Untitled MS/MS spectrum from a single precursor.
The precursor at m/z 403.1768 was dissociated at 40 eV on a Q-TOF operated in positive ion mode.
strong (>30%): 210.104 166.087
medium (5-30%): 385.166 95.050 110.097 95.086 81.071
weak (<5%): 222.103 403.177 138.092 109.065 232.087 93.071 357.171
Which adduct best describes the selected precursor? [M+H]+
Monoisotopic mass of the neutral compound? 402.1692
Precursor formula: C23H23N4O3+
What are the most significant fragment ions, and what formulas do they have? 385.166 C23H21N4O2+; 210.104 C13H12N3+; 166.087 C9H12NO2+
State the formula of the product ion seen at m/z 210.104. C13H12N3+
Which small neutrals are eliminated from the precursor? H2O (water) to 385.166
Candidate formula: C23H22N4O3
What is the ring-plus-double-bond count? 15
Anyone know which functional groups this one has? amide; imide; benzene ring; imidazole
What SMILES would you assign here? O=C(CN1C(=O)C2CCCCC2C1=O)Nc1ccccc1-c1nc2ccccc2[nH]1
Substance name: N-[2-(1H-1,3-benzodiazol-2-yl)phenyl]-2-(1,3-dioxo-octahydro-1H-isoindol-2-yl)acetamide
